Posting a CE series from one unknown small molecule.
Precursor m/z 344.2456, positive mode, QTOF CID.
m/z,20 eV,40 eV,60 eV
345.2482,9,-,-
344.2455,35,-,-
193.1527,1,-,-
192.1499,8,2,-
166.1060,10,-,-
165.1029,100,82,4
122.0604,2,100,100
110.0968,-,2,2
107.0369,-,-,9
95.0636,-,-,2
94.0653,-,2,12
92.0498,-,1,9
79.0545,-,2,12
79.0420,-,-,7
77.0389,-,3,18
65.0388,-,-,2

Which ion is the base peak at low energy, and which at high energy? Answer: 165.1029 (C9H13N2O+) and 122.0604 (C7H8NO+), respectively.
Adduct	[M+H]+
Fragments	165.1029 C9H13N2O+; 122.0604 C7H8NO+; 94.0653 C6H8N+; 79.0545 C6H7+; 77.0389 C6H5+
Formula	C19H29N5O
Smiles	COc1cccc(CN(C)CC2CCCN(C)C2c2ccnn2C)n1
